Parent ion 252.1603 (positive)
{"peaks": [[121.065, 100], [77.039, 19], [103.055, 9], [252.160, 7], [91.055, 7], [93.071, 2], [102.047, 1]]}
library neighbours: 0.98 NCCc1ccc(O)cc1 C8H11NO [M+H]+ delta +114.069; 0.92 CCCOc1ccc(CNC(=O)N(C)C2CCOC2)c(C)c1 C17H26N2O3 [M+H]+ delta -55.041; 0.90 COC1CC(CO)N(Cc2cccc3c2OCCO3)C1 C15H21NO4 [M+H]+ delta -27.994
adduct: [M+H]+
candidate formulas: C14H21NO3 (+3.5 ppm), C12H18FN5 (-6.4 ppm), C8H22N5O2P (+7.6 ppm); 9 CHNOPSFCl formulas within 10 ppm
formula: C14H21NO3
fragments: 121.065 C8H9O+; 103.055 C8H7+; 91.055 C7H7+; 77.039 C6H5+
diagnostic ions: 91.055 = benzyl/tropylium, 77.039 = phenyl
smiles: Cc1ccc(CNC2(CCO)CCOC2)cc1O
instrument: Bruker timsTOF Pro 2
collision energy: stepped 20/40/60 eV
ccs: 161.5
